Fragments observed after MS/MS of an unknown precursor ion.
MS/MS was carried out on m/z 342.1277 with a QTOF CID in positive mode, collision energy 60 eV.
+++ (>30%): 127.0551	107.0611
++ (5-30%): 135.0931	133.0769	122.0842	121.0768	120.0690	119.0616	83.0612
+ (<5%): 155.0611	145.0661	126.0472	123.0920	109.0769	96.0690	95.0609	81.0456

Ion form [M+H]+; neutral M computed as 342.1277 - 1.0073 = 341.1204.
Of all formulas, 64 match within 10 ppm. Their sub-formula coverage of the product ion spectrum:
C11H19N9S2 -0.2 ppm, 100%
C18H19N3O2S +1.8 ppm, 100%
C10H15N9O5 +2.4 ppm, 100%
Fragment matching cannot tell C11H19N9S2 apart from C18H19N3O2S; the correct formula is C18H19N3O2S (+1.8 ppm, RDBE 11).
Fragment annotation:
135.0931 C8H11N2+, loss of C10H9NO2S
133.0769 C8H9N2+, loss of C10H11NO2S
127.0551 C10H7+, loss of C8H13N3O2S
122.0842 C7H10N2+, loss of C11H10NO2S
121.0768 C7H9N2+, loss of C11H11NO2S
120.0690 C7H8N2+, loss of C11H12NO2S
119.0616 C7H7N2+, loss of C11H13NO2S
107.0611 C6H7N2+, loss of C12H13NO2S
83.0612 C4H7N2+, loss of C14H13NO2S
Possible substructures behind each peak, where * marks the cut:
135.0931 *CCCC(*)c1nccn1C
133.0769 *CCCC(*)c1nccn1C
127.0551 *c1ccc2ccccc2c1
122.0842 *CCC(*)c1nccn1C
Pretty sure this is O=S(=O)(c1ccc2ccccc2c1)N1CCCC1c1nccn1C - formula checks out as C18H19N3O2S.
